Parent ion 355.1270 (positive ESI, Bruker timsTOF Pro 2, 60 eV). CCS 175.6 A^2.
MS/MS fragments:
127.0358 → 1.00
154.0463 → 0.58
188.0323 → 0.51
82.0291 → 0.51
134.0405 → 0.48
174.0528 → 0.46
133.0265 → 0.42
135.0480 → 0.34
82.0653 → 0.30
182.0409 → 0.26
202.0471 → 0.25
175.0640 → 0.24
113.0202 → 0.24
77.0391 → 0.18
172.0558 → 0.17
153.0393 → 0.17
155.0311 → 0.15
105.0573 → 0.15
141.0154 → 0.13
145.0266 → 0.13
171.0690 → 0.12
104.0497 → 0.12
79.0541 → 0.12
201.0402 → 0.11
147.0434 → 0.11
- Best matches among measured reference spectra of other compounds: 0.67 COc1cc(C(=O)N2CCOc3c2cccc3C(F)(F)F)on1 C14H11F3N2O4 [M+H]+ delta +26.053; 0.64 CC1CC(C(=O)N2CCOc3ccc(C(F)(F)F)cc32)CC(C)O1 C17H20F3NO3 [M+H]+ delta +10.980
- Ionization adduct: [M+H]+
- Which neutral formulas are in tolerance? C17H17F3N2O3 (+1.7 ppm), C14H24ClF5S (-2.9 ppm), C17H20F2N2O2S (-4.6 ppm), C15H25ClFO4P (+9.7 ppm); 95 CHNOPSFCl formulas within 10 ppm
- Composition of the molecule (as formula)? C17H17F3N2O3
- Main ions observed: 147.0434 C9H7O2+, 105.0573 C7H7N+, 104.0497 C7H6N+, 82.0653 C5H8N+, 82.0291 C4H4NO+, 79.0541 C6H7+, 77.0391 C6H5+
- Enter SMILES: Cc1noc(C(C)C)c1C(=O)N1CCOc2c1cccc2C(F)(F)F
